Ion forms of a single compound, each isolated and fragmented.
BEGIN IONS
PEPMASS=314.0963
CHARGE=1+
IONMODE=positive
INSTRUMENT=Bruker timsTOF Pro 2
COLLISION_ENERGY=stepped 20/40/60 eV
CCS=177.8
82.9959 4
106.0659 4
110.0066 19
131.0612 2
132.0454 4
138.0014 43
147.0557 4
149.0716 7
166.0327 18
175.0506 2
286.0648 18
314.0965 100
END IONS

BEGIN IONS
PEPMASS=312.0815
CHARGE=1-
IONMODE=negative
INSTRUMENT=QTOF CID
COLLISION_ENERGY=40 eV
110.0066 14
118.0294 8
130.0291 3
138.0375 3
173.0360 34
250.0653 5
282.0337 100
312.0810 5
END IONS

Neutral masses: 313.0890 from 314.0963 as [M+H]+; 313.0888 from 312.0815 as [M-H]-.
formula: C16H15N3O2S
fragments: from the [M+H]+ precursor, 286.0648 C14H12N3O2S+; 166.0327 C8H8NOS+; 149.0716 C8H9N2O+; 138.0014 C6H4NOS+; 110.0066 C5H4NS+
name: 6-(ethylsulfanyl)-N-(3-oxo-2,3-dihydro-1H-isoindol-5-yl)pyridine-3-carboxamide
smiles: CCSc1ccc(C(=O)Nc2ccc3c(c2)C(=O)NC3)cn1
